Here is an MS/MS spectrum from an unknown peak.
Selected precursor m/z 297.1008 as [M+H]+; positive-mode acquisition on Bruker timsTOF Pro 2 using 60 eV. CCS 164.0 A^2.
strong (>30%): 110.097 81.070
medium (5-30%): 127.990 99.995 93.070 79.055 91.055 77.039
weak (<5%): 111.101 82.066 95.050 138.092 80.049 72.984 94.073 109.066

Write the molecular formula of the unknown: C14H17ClN2O3
Structural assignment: COC(=O)C12CCCC1CN(C(=O)c1cc(Cl)c[nH]1)C2
